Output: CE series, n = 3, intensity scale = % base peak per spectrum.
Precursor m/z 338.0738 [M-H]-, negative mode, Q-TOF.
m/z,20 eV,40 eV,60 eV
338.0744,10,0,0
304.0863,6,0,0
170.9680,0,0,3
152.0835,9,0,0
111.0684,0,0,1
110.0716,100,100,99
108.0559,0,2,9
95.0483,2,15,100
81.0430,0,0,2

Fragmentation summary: 110.0716 C5H8N3-. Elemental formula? C15H18ClN3O2S. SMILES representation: O(C)c1ccc(CSCC(=O)Nc2cc(C)nn2C)cc1Cl.
